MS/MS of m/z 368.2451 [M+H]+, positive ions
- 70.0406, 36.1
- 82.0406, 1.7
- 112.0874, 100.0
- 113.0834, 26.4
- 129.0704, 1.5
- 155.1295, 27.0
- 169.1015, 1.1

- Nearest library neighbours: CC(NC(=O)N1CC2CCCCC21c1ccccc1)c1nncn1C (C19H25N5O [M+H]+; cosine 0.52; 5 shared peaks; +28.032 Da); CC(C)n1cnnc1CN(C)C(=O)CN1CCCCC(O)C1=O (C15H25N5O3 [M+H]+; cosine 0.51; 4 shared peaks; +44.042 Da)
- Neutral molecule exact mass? 367.2372
- MolecularFormula: C21H29N5O
- Which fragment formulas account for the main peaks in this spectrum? 155.1295 C7H15N4+; 113.0834 C4H9N4+; 112.0874 C5H10N3+; 70.0406 C2H4N3+
- Write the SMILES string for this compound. CC(C)n1cnnc1CN(C)C(=O)NC1C2CCC1Cc1ccccc1C2
- Which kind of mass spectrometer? Bruker timsTOF Pro 2
- Energy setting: 40 eV
- CCS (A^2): 198.6
